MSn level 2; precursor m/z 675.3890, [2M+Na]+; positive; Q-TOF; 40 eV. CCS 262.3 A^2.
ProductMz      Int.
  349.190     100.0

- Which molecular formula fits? C20H26N2O2
- Assign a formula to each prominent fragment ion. 349.190 C20H26N2NaO2+
